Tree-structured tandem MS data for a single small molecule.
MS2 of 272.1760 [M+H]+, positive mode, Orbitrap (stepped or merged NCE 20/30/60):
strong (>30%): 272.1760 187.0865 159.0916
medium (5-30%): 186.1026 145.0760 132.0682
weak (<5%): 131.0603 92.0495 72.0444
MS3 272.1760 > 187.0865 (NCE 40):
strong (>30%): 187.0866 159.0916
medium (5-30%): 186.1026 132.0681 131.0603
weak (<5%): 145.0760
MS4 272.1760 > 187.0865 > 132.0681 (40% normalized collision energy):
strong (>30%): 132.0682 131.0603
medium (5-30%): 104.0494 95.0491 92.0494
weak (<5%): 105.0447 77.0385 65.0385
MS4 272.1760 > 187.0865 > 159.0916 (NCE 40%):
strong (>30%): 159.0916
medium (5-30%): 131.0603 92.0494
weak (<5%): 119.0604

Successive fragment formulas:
C16H22N3O+ -(C5H11N)-> C11H11N2O+ -(C3H3O)-> C8H8N2+
C16H22N3O+ -(C5H11N)-> C11H11N2O+ -(CO)-> C10H11N2+
formula: C16H21N3O
smiles: O=C(CCCc1nc2ccccc2[nH]1)NC1CCCC1
